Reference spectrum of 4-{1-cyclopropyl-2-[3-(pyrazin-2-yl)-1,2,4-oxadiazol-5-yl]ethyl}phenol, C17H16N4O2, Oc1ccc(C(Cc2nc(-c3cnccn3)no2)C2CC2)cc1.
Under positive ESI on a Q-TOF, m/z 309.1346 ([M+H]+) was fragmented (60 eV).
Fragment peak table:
S >30%: [92.060	95.025	104.064 [C8H8+]	106.041	107.049 [C7H7O+]	129.065	132.055	162.054]
CCS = 250.2
